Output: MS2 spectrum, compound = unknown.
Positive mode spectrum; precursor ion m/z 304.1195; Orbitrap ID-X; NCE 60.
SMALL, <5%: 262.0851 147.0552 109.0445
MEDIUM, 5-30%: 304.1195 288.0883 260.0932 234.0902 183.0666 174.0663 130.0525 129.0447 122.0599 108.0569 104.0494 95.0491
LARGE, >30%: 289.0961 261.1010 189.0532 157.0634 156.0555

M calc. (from [M+H]+): 304.1195 - 1.0073 = 303.1122 Da
18 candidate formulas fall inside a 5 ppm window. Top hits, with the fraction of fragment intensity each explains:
C9H15ClFN9 -0.2 ppm, 53%
C17H13N5O +0.7 ppm, 91%
C9H14F5N5O +1.2 ppm, 68%
C14H14FN5O2 -3.1 ppm, 64%
C15H18N3O2P -4.8 ppm, 62%
Most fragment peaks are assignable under C17H13N5O, so it is kept (+0.7 ppm, RDBE 14).
Explained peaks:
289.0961 C16H11N5O+, loss of a methyl radical (CH3)
288.0883 C16H10N5O+, loss of CH4
260.0932 C15H10N5+, loss of C2H4O
183.0666 C10H7N4+, loss of C7H7NO
108.0569 C7H8O+, loss of C10H6N5
95.0491 C6H7O+, loss of C11H7N5
Possible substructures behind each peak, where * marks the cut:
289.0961 *Oc1ccc(-c2nc3nccc(-c4cccnc4)n3n2)cc1
288.0883 *Oc1ccc(-c2nc3nccc(-c4cccnc4)n3n2)cc1
108.0569 *c1ccc(OC)cc1
95.0491 *Oc1ccc(*)cc1
Formula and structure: C17H13N5O; COc1ccc(-c2nc3nccc(-c4cccnc4)n3n2)cc1
